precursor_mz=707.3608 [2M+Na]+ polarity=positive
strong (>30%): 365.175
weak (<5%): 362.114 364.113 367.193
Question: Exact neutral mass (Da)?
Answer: 342.1856
Question: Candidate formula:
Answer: C19H23FN4O
Question: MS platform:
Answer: Bruker timsTOF Pro 2
Question: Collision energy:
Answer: 40 eV
Question: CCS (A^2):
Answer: 262.9
